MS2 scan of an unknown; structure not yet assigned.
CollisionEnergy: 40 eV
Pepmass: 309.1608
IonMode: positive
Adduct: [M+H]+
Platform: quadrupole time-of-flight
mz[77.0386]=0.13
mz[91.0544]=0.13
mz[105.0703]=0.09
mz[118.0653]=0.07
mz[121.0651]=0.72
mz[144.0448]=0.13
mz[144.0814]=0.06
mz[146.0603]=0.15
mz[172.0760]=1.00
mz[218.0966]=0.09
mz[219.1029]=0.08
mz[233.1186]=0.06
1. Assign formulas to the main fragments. 172.0760 C11H10NO+; 146.0603 C9H8NO+; 121.0651 C8H9O+
2. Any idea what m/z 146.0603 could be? C9H8NO+
3. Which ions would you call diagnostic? 91.0544 = benzyl/tropylium, 77.0386 = phenyl
4. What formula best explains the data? C19H20N2O2
5. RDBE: 11
6. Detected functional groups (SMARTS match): amide, alcohol, benzene ring, indole
7. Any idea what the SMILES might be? c1(C(=O)NCc2cccc(CO)c2)cn(CC)c2ccccc12
